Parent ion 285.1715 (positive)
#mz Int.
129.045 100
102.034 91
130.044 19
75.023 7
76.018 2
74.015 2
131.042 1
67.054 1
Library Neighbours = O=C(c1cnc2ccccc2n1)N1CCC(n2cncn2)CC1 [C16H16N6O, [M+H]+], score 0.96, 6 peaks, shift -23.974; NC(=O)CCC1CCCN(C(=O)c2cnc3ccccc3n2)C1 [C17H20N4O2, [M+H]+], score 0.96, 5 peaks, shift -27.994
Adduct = [M+H]+
Neutral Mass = 284.1637
Candidate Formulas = C8H22ClFN8 (+0.8 ppm), C16H20N4O (+1.8 ppm), C12H26ClFN2O2 (-8.7 ppm); 16 CHNOPSFCl formulas within 10 ppm
Formula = C16H20N4O
Precursor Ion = C16H21N4O+
Fragments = 129.045 C8H5N2+
Groups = amide; tertiary amine; benzene ring
Smiles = c12ccccc1nc(C(=O)NCC(C1CC1)N(C)C)cn2
Instrument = Bruker timsTOF Pro 2
Collision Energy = 60 eV
Ccs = 171.0
